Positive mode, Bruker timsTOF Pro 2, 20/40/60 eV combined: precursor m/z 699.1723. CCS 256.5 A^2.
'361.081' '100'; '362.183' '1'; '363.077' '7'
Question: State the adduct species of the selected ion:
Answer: [2M+Na]+
Question: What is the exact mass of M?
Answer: 338.0912
Question: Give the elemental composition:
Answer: C13H17F3N2O3S
